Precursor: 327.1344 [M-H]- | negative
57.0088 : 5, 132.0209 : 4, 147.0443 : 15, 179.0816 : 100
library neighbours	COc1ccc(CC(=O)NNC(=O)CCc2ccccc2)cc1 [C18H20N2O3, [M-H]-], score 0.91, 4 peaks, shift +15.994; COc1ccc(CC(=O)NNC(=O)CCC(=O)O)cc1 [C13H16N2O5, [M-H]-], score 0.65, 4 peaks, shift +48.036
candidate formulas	C16H22F2N2OS (-1.3 ppm), C18H20N2O4 (-1.9 ppm), C9H22FN6O4P (-2.3 ppm), C10H22ClFN6O3 (-2.8 ppm), C11H26ClN4O3P (-4.4 ppm); 25 CHNOPSFCl formulas within 5 ppm
formula	C18H20N2O4
precursor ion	C18H19N2O4-
fragments	179.0816 C9H11N2O2-, 147.0443 C9H7O2-, 57.0088 CHN2O-
smiles	COc1ccc(CC(=O)NNC(=O)Cc2ccc(OC)cc2)cc1
instrument	Orbitrap ID-X
collision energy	NCE 30%
